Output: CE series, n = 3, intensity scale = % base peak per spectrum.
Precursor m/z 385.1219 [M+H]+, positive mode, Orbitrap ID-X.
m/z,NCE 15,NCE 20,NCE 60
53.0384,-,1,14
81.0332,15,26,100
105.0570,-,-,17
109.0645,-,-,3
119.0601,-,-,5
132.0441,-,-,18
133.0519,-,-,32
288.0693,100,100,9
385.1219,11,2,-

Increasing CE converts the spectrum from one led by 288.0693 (C15H14NO3S+) to one led by 81.0332 (C5H5O+).
- What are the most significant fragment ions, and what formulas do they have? 288.0693 C15H14NO3S+; 133.0519 C8H7NO+; 132.0441 C8H6NO+; 105.0570 C7H7N+; 81.0332 C5H5O+; 53.0384 C4H5+
- Assigned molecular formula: C20H20N2O4S
- Enter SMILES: c1cc(N(C)S(=O)(=O)c2ccc(C)cc2)ccc1C(=O)NCc1ccco1
